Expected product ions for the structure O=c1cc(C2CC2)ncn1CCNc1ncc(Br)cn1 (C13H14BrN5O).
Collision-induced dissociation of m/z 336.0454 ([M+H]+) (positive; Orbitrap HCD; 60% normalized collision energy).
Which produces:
INTENSE (above 30% of base peak): 163.0865 [C9H11N2O+], 199.9818 [C6H7BrN3+]
MODERATE (5-30%): 92.0493, 93.0571, 119.0602 [C7H7N2+], 120.0443 [C7H6NO+], 137.0709 [C7H9N2O+], 157.9598, 172.9711
FAINT (below 5%): 65.0385, 67.0540, 68.0493, 94.0650, 110.0599, 121.0520 [C7H7NO+]
